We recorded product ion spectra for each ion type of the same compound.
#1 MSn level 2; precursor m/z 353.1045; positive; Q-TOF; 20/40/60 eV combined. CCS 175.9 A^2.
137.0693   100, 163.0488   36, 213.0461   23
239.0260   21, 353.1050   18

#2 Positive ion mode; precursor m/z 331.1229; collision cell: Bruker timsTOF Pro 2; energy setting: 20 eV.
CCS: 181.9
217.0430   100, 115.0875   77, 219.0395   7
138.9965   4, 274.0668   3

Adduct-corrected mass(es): 330.1153 from 353.1045 as [M+Na]+; 330.1156 from 331.1229 as [M+H]+.
Formula	C16H18N4O2S
Fragments	from the [M+H]+ precursor, 274.0668 C13H12N3O2S+; 217.0430 C11H9N2OS+; 138.9965 C5H3N2OS+; 115.0875 C5H11N2O+
Smiles	O=C(CNC(=O)Nc1nc(Cc2ccccc2)cs1)NC1CC1
Name	2-{[(4-benzyl-1,3-thiazol-2-yl)carbamoyl]amino}-N-cyclopropylacetamide
